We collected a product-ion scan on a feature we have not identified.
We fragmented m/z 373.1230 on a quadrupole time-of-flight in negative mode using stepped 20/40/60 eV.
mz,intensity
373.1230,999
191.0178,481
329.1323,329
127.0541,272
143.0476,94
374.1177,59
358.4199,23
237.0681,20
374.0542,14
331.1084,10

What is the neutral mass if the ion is [M-H]-? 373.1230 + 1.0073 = 374.1303 Da.
Elemental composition C19H22N2O4S (+0.7 ppm, RDBE 10), picked from 113 formulas within 10 ppm.
Assigned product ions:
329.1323 C18H21N2O2S-, loss of carbon dioxide (CO2)
191.0178 C10H7O2S-, loss of C9H14N2O2
So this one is 2-cyclopropyl-2-[4-(naphthalene-2-sulfonyl)piperazin-1-yl]acetic acid, C19H22N2O4S, with SMILES O=C(O)C(C1CC1)N1CCN(S(=O)(=O)c2ccc3ccccc3c2)CC1.
